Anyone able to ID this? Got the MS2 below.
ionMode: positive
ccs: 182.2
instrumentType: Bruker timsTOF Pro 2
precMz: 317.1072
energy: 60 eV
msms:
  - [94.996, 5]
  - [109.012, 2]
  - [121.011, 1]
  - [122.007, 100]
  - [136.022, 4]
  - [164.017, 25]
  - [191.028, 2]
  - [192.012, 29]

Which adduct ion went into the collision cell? [M+H]+
If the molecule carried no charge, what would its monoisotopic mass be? 316.0994
Molecular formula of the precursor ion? C15H17N4O2S+
Which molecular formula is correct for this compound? C15H16N4O2S
Tentative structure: CC(Cn1ccnc1)NC(=O)c1ccc2c(c1)NC(=O)CS2
Library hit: N-[1-(1H-imidazol-1-yl)propan-2-yl]-3-oxo-3,4-dihydro-2H-1,4-benzothiazine-6-carboxamide
